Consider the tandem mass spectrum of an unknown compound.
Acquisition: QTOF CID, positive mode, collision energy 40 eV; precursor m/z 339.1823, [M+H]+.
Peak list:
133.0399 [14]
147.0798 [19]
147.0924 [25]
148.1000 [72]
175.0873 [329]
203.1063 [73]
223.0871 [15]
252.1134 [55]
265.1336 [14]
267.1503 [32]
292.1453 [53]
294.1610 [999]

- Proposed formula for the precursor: C19H23N4O2+
- Formula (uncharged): C19H22N4O2
- Double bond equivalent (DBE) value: 11
- What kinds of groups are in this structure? amide, aniline nitrogen, benzene ring, pyridine, pyrrolidine
- Molecular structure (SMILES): NC(=O)C(Cc1ccccc1)NC(=O)c1ccc(N2CCCC2)nc1
- Common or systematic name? 3-phenyl-2-{[6-(pyrrolidin-1-yl)pyridin-3-yl]formamido}propanamide
